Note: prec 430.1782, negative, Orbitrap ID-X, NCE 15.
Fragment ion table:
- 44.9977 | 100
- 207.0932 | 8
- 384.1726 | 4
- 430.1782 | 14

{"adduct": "[M+HCOO]-", "neutral_mass": "385.1802", "precursor_ion": "C22H25FN3O5-", "fragments": "384.1726 C21H23FN3O3-", "neutral_losses": "CH2O2 (formic acid from the adduct) to 384.1726", "formula": "C21H24FN3O3", "rdbe": "11", "groups": "lactam, methoxy, urea, benzene ring, aryl fluoride", "smiles": "COc1ccc(CCNC(=O)NCC2CC(=O)N(c3ccc(F)cc3)C2)cc1"}
